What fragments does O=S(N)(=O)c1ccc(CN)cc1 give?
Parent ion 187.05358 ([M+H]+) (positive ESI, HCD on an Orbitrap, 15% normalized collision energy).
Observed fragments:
Ion m/z	106.06463	107.04871	170.02664	187.05327
RelativeIntensity	0.39	0.04	1.00	0.07
